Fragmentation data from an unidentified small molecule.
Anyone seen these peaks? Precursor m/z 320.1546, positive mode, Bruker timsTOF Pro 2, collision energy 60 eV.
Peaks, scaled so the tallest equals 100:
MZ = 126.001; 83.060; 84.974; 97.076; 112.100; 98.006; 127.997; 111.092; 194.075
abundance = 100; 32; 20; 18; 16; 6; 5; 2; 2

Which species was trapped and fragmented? [M+H]+
Based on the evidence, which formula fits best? C15H21N5OS
Inferred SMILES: CCN1CCN(C(=O)c2csnc2C)CC1c1nccn1C
